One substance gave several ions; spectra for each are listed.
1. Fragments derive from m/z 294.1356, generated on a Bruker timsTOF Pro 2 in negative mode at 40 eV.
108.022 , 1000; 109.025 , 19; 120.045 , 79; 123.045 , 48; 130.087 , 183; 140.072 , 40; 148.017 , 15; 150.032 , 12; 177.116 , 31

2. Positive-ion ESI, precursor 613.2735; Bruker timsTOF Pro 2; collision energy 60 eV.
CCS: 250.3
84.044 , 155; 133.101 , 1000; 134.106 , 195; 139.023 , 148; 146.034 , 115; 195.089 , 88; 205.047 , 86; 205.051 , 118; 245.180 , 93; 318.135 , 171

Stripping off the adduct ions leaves 295.1429 from 294.1356 as [M-H]-, 295.1421 from 613.2735 as [2M+Na]+.
Question: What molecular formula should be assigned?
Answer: C15H21NO5
Question: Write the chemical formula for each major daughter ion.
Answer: from the [2M+Na]+ precursor, 205.051 C11H9O4+, 146.034 C7H7NaO2+, 84.044 C4H6NO+
Question: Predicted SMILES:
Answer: COc1ccc(OCC(=O)NC(CC(C)C)C(=O)O)cc1
